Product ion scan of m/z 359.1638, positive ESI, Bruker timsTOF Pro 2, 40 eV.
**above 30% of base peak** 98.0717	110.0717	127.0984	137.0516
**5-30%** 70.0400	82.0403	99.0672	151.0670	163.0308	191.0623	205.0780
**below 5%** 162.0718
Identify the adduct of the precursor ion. [M+H]+
Formula: C17H19FN6O2
Q: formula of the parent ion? C17H20FN6O2+
Determine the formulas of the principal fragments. 191.0623 C10H8FN2O+, 137.0516 C7H6FN2+, 127.0984 C5H11N4+, 110.0717 C5H8N3+, 98.0717 C4H8N3+
SMILES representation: CCn1cnnc1CNC(=O)CCCc1nc(-c2ccc(F)cc2)no1
